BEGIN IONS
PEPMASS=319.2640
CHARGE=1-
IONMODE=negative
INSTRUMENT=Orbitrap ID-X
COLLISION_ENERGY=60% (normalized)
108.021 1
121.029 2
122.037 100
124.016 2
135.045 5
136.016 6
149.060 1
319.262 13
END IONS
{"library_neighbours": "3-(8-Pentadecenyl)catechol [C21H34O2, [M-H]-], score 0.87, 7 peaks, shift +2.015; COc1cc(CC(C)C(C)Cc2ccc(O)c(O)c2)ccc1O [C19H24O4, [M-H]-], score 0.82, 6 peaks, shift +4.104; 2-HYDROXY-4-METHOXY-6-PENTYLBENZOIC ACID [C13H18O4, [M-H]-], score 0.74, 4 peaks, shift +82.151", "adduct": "[M-H]-", "neutral_mass": "320.2715", "formula": "C21H36O2", "rdbe": "4", "class": "Phenols / Benzenediols", "groups": "phenol, benzene ring, long alkyl chain", "smiles": "CCCCCCCCCCCCCCCc1cccc(O)c1O", "name": "3-Pentadecylcatechol", "main_family": "Anacardiaceae"}
